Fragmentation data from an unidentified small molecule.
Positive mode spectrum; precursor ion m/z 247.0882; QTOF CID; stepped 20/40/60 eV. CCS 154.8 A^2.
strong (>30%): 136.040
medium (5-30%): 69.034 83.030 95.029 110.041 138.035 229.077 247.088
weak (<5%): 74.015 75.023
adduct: [M+H]+
formula: C13H11FN2O2
groups: amide; benzene ring; aryl fluoride
smiles: O=C(Nc1cccc(F)c1)c1cc(C2CC2)on1
